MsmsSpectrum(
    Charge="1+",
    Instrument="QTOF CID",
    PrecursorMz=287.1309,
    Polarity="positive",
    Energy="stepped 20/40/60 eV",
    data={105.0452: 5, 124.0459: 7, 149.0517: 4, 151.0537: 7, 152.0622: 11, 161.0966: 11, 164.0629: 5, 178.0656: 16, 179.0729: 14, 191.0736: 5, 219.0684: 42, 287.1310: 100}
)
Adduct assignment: [M+H]+
Suggest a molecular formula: C15H15FN4O
Deduced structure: O=C(CC1C=CCC1)Nc1ccc(-n2cncn2)c(F)c1
Common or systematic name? 2-(cyclopent-2-en-1-yl)-N-[3-fluoro-4-(1H-1,2,4-triazol-1-yl)phenyl]acetamide
